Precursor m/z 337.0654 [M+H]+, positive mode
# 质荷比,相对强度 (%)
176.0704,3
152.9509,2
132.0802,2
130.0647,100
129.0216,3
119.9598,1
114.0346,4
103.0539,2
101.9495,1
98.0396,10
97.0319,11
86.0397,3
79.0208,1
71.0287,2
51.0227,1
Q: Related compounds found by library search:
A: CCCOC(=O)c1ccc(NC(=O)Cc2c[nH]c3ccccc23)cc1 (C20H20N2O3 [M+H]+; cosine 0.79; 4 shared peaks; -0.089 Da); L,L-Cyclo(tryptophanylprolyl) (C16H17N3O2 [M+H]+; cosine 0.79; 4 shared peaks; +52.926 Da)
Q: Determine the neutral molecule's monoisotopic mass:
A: 336.0580
Q: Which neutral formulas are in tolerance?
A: C15H13FN2O4S (+0.3 ppm), C13H15F2O6P (+2.1 ppm), C10H20Cl2FN2O3P (+2.6 ppm); 59 CHNOPSFCl formulas within 5 ppm
Q: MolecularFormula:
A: C15H13FN2O4S
Q: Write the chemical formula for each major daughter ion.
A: 130.0647 C9H8N+, 98.0396 C5H5FN+
Q: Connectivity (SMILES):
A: O=C(O)C1Cc2ccccc2CN1S(=O)(=O)c1cncc(F)c1
Q: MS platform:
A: Orbitrap ID-X
Q: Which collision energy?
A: NCE 60%
